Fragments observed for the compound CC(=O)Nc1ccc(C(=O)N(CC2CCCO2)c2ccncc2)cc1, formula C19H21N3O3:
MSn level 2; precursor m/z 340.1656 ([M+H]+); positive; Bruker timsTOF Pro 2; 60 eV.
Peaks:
strong (>30%): 120.045 92.050
medium (5-30%): 95.061 179.118 119.061 121.029 65.039
weak (<5%): 67.054 85.065 93.034 108.068 133.076
CCS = 187.7
